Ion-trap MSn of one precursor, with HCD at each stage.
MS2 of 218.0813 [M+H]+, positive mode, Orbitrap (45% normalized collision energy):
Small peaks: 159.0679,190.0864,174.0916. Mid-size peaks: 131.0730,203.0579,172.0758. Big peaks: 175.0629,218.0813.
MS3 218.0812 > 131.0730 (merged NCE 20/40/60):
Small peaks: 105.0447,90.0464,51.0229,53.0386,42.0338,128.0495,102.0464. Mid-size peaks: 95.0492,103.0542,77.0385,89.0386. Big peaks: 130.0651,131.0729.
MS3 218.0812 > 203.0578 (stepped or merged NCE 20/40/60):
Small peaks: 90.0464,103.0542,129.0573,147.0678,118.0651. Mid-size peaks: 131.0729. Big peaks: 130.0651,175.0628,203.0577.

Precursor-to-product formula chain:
C12H12NO3+ -(C3H3O3)-> C9H9N+
C12H12NO3+ -(CH3)-> C11H9NO3+
FORMULA	C12H11NO3
SMILES	c1(C)cc(C(=O)O)c2cc(OC)ccc2n1
